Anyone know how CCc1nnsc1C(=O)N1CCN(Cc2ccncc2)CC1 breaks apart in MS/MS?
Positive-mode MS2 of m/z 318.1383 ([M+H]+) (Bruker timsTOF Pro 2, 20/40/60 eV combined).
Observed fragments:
over 30%: 80.0503 [C5H6N+], 113.0062, 176.1188 [C10H14N3+], 230.1659 | 5 to 30%: 84.9750, 92.0503 [C6H6N+], 94.0658 [C6H8N+], 97.0768 [C5H9N2+]
